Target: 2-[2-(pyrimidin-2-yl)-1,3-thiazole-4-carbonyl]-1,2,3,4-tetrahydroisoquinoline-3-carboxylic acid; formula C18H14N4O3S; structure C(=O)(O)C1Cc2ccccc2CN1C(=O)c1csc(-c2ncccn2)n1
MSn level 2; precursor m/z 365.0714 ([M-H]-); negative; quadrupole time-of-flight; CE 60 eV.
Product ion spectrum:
MODERATE [5-30%] at m/z 111.0036 [C4H3N2S-] 111.9862 [C4H2NOS-] 128.0506 [C9H6N-] 135.9970 154.0651 158.0617 [C10H8NO-] 162.0139 [C7H4N3S-] 188.0555 190.0082 [C8H4N3OS-] 208.0661.
MAJOR [above 30% of base peak] at m/z 142.0416 167.0627 182.0616 207.0563 209.0708 216.0466.
Collision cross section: 193.5
